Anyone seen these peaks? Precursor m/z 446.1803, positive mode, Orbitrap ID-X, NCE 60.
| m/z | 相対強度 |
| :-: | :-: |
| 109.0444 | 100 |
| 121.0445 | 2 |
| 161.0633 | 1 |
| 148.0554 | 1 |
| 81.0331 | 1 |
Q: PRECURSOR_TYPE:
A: [M+H]+
Q: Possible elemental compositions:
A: C21H29F2NO5S (-1.0 ppm), C22H22F3N5O2 (+1.0 ppm), C19H29ClFN5O2S (+3.5 ppm); 88 CHNOPSFCl formulas within 5 ppm
Q: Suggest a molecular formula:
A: C22H22F3N5O2
Q: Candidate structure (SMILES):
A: CCc1c(C(=O)N(CC)CC(=O)Nc2c(F)cccc2F)nnn1Cc1ccc(F)cc1
